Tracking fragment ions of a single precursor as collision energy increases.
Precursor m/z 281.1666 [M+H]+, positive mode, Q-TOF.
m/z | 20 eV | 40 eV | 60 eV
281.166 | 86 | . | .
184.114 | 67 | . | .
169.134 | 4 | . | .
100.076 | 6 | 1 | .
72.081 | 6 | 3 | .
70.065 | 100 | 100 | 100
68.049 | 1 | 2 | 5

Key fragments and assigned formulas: 184.114 C10H15FNO+; 70.065 C4H8N+. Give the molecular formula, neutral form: C15H21FN2O2. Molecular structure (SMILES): CCC(CNC(=O)C1CCCN1)Oc1ccccc1F. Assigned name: N-[2-(2-fluorophenoxy)butyl]pyrrolidine-2-carboxamide.
